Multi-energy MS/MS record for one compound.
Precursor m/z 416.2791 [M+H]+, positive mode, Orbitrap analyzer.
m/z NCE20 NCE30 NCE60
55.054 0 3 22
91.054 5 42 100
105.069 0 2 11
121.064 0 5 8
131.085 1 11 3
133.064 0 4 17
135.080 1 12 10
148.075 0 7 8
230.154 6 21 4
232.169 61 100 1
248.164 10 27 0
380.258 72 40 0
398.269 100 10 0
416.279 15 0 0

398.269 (C25H36NO3+) rules the low-energy spectrum, and 91.054 (C7H7+) rules the high-energy one.
FRAGMENTS	398.269 C25H36NO3+; 380.258 C25H34NO2+; 248.164 C15H22NO2+; 232.169 C15H22NO+; 230.154 C15H20NO+; 135.080 C9H11O+; 133.064 C9H9O+; 131.085 C10H11+
FORMULA	C25H37NO4
CLASS	Benzenoids > Benzene and substituted derivatives > Benzyl alcohols
NAME	salmeterol
SMILES	OCc1cc(C(O)CNCCCCCCOCCCCc2ccccc2)ccc1O
